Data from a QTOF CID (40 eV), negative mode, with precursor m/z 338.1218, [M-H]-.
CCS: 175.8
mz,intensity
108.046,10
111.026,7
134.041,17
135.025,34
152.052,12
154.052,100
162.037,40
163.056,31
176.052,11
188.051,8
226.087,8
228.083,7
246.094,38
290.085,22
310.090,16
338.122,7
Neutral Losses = C2H4 (ethylene) to 310.090
Formula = C17H19F2NO4
Rdbe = 8
Name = rac-(2R,3R,5R)-5-{[1-(2,4-difluorophenyl)cyclobutyl]carbamoyl}-3-methyloxolane-2-carboxylic acid
Smiles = CC1CC(C(=O)NC2(c3ccc(F)cc3F)CCC2)OC1C(=O)O
